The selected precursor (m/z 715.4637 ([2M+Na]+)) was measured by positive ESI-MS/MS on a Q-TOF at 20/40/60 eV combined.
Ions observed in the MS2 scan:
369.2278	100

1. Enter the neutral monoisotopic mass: 346.2369
2. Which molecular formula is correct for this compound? C19H30N4O2
